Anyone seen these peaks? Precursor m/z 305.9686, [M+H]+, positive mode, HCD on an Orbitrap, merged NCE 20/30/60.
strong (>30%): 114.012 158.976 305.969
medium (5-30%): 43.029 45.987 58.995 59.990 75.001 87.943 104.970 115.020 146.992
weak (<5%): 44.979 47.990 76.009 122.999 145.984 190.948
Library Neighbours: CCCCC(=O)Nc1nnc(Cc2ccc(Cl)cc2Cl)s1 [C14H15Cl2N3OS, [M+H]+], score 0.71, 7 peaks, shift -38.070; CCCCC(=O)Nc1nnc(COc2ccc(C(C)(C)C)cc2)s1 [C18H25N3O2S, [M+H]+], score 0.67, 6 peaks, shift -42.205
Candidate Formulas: C10H9Cl2N3S2 (-0.6 ppm), C9HF2NO9 (-2.0 ppm), C6H7ClF2N3O3PS (+3.6 ppm), C13H2ClF2N3S (-4.2 ppm); 23 CHNOPSFCl formulas within 5 ppm
Formula: C10H9Cl2N3S2
Fragments: 158.976 C7H5Cl2+, 114.012 C3H4N3S+, 58.995 C2H3S+
Groups: thioether; benzene ring; aryl chloride
Smiles: Nc1nnc(CSCc2ccc(Cl)cc2Cl)s1
